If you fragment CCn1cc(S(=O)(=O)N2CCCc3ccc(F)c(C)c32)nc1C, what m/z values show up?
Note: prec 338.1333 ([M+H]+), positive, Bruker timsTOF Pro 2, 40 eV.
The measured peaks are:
large [above 30% of base peak]: 164.0878 [C10H11FN+] 165.0957 | medium [5-30%]: 150.0725 [C9H9FN+] | small [below 5%]: 149.0648
